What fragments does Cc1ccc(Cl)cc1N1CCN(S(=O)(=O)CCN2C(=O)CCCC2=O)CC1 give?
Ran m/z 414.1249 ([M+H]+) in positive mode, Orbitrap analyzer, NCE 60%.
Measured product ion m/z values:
strong (>30%): 44.049 [C2H6N+] 112.075 [C6H10NO+] 140.070 [C7H10NO2+] 168.057 [C9H11ClN+]
medium (5-30%): 55.018 [C3H3O+] 84.080 [C5H10N+]
weak (<5%): 69.033 [C4H5O+] 69.070 70.028 [C3H4NO+] 204.033 [C7H10NO4S+] 211.100
